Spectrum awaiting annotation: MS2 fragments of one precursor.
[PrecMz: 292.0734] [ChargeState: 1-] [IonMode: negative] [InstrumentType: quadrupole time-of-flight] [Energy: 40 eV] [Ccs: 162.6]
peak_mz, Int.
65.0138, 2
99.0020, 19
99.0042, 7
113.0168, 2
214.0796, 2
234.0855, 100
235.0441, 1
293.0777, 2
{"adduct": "[M-H]-", "formula": "C11H14F3N3OS", "smiles": "O=C(CN1CCCC(C(F)(F)F)C1)Nc1nccs1"}
